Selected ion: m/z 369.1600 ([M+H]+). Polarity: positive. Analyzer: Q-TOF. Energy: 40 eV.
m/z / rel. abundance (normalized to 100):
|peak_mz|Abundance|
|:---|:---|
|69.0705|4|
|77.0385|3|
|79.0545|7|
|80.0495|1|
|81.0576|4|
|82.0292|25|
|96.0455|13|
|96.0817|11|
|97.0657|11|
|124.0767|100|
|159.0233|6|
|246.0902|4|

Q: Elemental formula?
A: C16H24N4O4S
Q: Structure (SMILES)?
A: Cc1nn(Cc2ncoc2C(C)C)c(C)c1S(=O)(=O)N1CCOCC1
